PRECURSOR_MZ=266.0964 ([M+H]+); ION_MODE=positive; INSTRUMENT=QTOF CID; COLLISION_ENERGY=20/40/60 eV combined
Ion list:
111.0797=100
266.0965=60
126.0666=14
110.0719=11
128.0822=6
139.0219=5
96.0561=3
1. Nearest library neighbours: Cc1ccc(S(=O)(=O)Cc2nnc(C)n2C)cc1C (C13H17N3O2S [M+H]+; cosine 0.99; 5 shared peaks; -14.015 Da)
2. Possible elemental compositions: C20H11N (-0.1 ppm), C12H12F5N (+0.5 ppm), C12H15N3O2S (+2.4 ppm), C7H15F4N3OS (+7.3 ppm), C5H15F3N5O2P (-9.1 ppm); 23 CHNOPSFCl formulas within 10 ppm
3. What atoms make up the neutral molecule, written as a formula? C12H15N3O2S
4. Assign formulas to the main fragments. 139.0219 C7H7OS+; 110.0719 C5H8N3+
5. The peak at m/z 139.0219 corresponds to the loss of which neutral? C5H9N3O
6. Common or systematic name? 3,4-dimethyl-5-[(4-methylbenzenesulfonyl)methyl]-4H-1,2,4-triazole
7. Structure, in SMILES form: Cc1ccc(S(=O)(=O)Cc2nnc(C)n2C)cc1
